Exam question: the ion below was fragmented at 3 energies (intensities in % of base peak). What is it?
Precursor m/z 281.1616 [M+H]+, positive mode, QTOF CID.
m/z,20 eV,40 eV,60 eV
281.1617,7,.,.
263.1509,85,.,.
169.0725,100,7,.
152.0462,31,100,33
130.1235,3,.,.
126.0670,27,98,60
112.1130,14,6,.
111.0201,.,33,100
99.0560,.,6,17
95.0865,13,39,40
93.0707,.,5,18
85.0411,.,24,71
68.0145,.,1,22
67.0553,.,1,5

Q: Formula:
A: C13H20N4O3
Q: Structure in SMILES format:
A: COc1cc(NC(=O)NCC2(O)CCCCC2)ncn1
